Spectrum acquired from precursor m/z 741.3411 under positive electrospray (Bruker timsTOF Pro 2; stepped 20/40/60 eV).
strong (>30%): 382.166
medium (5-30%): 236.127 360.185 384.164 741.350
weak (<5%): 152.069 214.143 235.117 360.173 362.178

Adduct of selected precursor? [2M+Na]+. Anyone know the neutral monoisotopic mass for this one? 359.1766. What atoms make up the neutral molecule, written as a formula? C17H29NO5S. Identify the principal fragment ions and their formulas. 382.166 C17H29NNaO5S+, 236.127 C11H19NNaO3+. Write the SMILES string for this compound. CC(C)C(C(=O)N1CCC(C)(C(=O)O)C1)S(=O)(=O)C1CCCCC1.
